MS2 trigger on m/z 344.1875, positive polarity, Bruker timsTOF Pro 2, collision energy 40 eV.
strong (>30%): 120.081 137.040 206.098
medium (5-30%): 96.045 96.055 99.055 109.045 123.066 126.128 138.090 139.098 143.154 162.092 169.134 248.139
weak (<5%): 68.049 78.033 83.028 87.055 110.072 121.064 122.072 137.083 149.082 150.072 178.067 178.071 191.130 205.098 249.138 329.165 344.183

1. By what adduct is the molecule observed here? [M+H]+
2. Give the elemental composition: C18H22FN5O
3. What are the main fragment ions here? 206.098 C12H13FNO+, 162.092 C10H12NO+, 137.040 C8H6FO+, 120.081 C8H10N+, 109.045 C7H6F+
4. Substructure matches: amide, tertiary amine, benzene ring, pyrrolidine, pyrimidine, aryl fluoride
5. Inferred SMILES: Cc1ccc(F)cc1C(=O)N1CCC(N(C)Cc2nccc(N)n2)C1
6. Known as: 2-({[1-(5-fluoro-2-methylbenzoyl)pyrrolidin-3-yl](methyl)amino}methyl)pyrimidin-4-amine
